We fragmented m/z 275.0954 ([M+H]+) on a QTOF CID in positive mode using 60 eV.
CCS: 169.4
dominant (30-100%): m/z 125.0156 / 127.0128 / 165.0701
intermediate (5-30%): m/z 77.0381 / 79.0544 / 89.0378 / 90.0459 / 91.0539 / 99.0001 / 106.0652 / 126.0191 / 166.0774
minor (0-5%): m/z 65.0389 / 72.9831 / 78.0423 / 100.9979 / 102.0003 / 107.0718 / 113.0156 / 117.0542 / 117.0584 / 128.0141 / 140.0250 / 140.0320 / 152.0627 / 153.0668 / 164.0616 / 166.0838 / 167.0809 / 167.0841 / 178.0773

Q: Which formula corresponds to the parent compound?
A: C15H15ClN2O
Q: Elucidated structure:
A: NC(C(=O)NCc1ccc(Cl)cc1)c1ccccc1
